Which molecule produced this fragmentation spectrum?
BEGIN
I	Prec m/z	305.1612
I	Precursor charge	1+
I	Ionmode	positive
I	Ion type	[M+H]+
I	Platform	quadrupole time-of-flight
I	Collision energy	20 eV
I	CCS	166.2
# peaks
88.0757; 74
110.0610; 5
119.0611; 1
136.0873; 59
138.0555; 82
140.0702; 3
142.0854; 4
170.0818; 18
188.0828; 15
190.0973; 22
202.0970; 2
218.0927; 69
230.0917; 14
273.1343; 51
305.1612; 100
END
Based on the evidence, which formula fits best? C15H20N4O3
Report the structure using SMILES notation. COCCN1CC(C(=O)Nc2nccnc2C2CC2)CC1=O
